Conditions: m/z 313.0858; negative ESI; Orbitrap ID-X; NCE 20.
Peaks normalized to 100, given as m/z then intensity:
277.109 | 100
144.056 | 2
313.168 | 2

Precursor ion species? [M+Cl]-
Which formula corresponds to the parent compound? C16H14N4O
Which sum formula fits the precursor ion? C16H14ClN4O-
Exercise: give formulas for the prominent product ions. 277.109 C16H13N4O-
Top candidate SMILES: O=C(NCc1ccccc1)c1cc(-c2ccncc2)n[nH]1
